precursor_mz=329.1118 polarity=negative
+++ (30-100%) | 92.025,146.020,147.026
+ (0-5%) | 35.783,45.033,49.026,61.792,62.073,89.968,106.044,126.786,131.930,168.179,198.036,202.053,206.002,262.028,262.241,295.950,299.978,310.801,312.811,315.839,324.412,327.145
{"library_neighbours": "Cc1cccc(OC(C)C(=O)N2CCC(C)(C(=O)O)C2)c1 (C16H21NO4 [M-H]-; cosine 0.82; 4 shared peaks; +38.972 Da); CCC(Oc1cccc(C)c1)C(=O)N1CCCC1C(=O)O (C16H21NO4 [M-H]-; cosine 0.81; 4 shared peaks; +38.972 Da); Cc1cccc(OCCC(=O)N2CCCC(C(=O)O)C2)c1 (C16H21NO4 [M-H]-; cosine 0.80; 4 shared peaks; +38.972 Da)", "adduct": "[M-H]-", "neutral_mass": "330.1191", "formula": "C15H17F3N2O3", "name": "3-{1-[3-(trifluoromethyl)pyridine-4-carbonyl]piperidin-3-yl}propanoic acid", "smiles": "O=C(O)CCC1CCCN(C(=O)c2ccncc2C(F)(F)F)C1", "instrument": "Bruker timsTOF Pro 2", "collision_energy": "60 eV", "ccs": "178.2"}
